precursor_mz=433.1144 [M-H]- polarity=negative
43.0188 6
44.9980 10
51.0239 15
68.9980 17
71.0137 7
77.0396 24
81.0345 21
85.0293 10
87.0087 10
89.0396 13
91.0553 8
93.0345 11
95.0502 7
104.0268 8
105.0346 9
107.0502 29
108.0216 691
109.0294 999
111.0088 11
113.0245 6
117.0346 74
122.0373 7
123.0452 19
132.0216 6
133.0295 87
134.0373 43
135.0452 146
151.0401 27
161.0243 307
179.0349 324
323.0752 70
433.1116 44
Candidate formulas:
C21H22O10 (+0.9 ppm), C19H24F2O7S (+1.4 ppm), C18H20ClFN8S (+2.9 ppm), C20H18ClF3N6 (-3.9 ppm), C16H22ClF2N6O2P (+4.2 ppm); 140 CHNOPSFCl formulas within 5 ppm
Which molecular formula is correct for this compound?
C21H22O10
Product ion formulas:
179.0349 C9H7O4-; 161.0243 C9H5O3-; 135.0452 C8H7O2-; 134.0373 C8H6O2-; 133.0295 C8H5O2-; 117.0346 C8H5O-; 109.0294 C6H5O2-; 108.0216 C6H4O2-
Which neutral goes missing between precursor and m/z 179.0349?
C12H14O6
Anyone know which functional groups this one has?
ester; ketone; phenol; alcohol; glycoside; benzene ring
Annotation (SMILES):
O=C1C=CC(O)(C=CC(=O)OCC2OC(Oc3ccc(O)cc3)C(O)C(O)C2O)C=C1
Name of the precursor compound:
Robustaside D
What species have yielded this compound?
Grevillea robusta
Which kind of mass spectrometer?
Orbitrap ID-X, MSn scans merged into one pseudo-MS2
Energy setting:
merged NCE 20/30/40/60
